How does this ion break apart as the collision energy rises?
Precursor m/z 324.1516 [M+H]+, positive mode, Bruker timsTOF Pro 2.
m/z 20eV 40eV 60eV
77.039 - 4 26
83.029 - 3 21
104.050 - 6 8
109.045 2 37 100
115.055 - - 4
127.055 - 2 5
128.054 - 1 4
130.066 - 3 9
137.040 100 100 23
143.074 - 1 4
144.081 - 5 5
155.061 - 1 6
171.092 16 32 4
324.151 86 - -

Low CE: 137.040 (C8H6FO+) most intense. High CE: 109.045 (C7H6F+) most intense.
- Interpreted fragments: 137.040 C8H6FO+; 109.045 C7H6F+; 77.039 C6H5+
- Molecular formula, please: C19H18FN3O
- Structure, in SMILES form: Cc1ccc(C(=O)NCCc2cnn(-c3ccccc3)c2)cc1F
